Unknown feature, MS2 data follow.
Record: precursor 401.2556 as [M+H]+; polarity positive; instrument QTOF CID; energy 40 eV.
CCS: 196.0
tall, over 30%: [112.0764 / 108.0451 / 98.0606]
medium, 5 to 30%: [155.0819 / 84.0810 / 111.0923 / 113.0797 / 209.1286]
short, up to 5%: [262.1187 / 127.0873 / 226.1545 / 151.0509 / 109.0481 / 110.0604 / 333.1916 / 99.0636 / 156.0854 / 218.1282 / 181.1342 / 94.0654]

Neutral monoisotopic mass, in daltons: 400.2474. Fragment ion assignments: 262.1187 C13H16N3O3+, 209.1286 C11H17N2O2+, 155.0819 C7H11N2O2+, 112.0764 C6H10NO+, 111.0923 C6H11N2+, 108.0451 C6H6NO+, 98.0606 C5H8NO+, 84.0810 C5H10N+. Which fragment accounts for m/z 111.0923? C6H11N2+. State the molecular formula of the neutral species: C22H32N4O3. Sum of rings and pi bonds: 9. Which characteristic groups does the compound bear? amide, urea, pyridine, piperidine, pyrrolidine. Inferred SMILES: O=C(NCc1ccc(OC2CCCC2)nc1)C1CCN(C(=O)N2CCCC2)CC1.
